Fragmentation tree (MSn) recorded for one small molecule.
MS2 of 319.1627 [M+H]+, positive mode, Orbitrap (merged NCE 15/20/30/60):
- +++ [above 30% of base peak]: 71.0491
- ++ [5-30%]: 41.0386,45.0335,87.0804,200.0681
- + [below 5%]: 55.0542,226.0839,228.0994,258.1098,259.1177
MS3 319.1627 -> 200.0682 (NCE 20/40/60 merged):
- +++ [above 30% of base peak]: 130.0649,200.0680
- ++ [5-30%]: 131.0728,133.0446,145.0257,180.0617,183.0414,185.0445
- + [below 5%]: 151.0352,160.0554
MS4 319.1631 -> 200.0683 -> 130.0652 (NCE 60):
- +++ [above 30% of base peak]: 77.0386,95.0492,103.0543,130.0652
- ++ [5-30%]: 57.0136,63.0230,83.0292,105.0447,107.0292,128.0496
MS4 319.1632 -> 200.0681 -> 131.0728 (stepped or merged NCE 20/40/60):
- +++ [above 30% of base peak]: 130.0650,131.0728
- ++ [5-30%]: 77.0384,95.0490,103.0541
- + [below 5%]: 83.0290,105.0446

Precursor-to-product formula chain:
C15H22F3N2O2+ -(C5H13NO2)-> C10H9F3N+
formula: C15H21F3N2O2
name: fluvoxamine
smiles: COCCCCC(=NOCCN)c1ccc(C(F)(F)F)cc1
